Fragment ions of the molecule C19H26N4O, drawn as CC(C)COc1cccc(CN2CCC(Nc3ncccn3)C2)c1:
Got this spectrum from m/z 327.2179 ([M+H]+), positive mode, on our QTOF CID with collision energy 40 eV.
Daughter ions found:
77.039 [128] [C6H5+]
79.054 [218] [C6H7+]
91.054 [71] [C7H7+]
93.070 [173] [C7H9+]
96.056 [63] [C4H6N3+]
105.070 [77] [C8H9+]
107.049 [1000] [C7H7O+]
107.086 [85] [C8H11+]
117.070 [36] [C9H9+]
121.065 [38] [C8H9O+]
121.101 [31] [C9H13+]
135.117 [43] [C10H15+]
136.087 [30] [C7H10N3+]
145.102 [86] [C11H13+]
146.072 [51] [C8H8N3+]
163.112 [481] [C11H15O+]
Ion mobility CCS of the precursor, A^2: 182.3
